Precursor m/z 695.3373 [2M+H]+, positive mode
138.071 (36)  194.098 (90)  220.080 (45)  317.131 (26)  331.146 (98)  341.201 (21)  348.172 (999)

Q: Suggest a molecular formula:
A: C18H22FN3O3
Q: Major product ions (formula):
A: 348.172 C18H23FN3O3+, 138.071 C8H9FN+
Q: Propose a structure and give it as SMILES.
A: CN1C(=O)CC(C(=O)NC2CCNC(=O)CC2)C1c1ccc(F)cc1
Q: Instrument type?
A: Bruker timsTOF Pro 2
Q: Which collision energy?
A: 40 eV
Q: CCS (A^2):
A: 258.1
